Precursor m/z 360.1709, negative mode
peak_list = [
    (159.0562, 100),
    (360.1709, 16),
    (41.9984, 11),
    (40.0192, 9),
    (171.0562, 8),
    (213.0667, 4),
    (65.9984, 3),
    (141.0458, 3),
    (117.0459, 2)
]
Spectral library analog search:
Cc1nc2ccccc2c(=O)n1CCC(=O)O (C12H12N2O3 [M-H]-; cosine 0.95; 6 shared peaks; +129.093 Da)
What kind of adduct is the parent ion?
[M-H]-
Candidate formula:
C22H23N3O2
Annotated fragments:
159.0562 C9H7N2O-; 41.9984 CNO-; 40.0192 C2H2N-
Suggested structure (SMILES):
CC1CN(C(=O)CCCc2nc3ccccc3c(=O)[nH]2)Cc2ccccc21
Instrument:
Orbitrap ID-X, MSn scans merged into one pseudo-MS2
Which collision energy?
merged NCE 20/40/45/60
